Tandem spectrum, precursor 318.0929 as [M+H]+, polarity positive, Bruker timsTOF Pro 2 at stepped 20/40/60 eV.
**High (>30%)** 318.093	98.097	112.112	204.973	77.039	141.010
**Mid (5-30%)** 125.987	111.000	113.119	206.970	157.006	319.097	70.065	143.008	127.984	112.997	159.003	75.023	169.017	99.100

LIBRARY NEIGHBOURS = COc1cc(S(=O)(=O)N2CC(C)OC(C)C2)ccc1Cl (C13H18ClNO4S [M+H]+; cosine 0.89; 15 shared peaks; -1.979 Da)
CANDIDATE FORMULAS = C14H20ClNO3S (+1.2 ppm), C12H11N7O4 (-5.1 ppm), C10H24NO4PS2 (-8.9 ppm); 61 CHNOPSFCl formulas within 10 ppm
FORMULA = C14H20ClNO3S
FRAGMENTS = 204.973 C7H6ClO3S+; 112.112 C7H14N+; 98.097 C6H12N+
DIAGNOSTIC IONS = 77.039 = phenyl
SMILES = COc1cc(S(=O)(=O)N2CC(C)CC(C)C2)ccc1Cl
